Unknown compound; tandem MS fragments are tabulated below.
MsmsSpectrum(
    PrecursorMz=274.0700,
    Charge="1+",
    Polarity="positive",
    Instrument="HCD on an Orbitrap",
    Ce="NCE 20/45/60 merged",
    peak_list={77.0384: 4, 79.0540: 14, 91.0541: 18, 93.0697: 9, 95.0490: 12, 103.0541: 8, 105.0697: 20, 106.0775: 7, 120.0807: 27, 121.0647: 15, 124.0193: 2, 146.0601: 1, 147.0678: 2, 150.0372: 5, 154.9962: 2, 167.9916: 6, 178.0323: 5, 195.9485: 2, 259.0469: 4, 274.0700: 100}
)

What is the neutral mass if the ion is [M+H]+? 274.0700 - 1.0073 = 273.0627 Da.
Taking C15H12FNOS from the 13 candidates at 5 ppm (+1.3 ppm error, RDBE 10).
With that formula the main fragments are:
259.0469 C14H10FNOS+, loss of a methyl radical (CH3)
167.9916 C7H3FNOS+, loss of C8H10
106.0775 C8H10+, loss of C7H3FNOS
105.0697 C8H9+, loss of C7H4FNOS
103.0541 C8H7+, loss of C7H6FNOS
93.0697 C7H9+, loss of C8H4FNOS
91.0541 C7H7+, loss of C8H6FNOS
Bond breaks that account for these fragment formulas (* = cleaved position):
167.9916 *n1sc2cc(F)ccc2c1=O
106.0775 *c1cc(C)ccc1C
105.0697 *c1cc(C)ccc1C
103.0541 *c1cc(C)ccc1C
Identified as Cc1ccc(C)c(-n2sc3cc(F)ccc3c2=O)c1 (molecular formula C15H12FNOS).
What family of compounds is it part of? Benzothiazoles
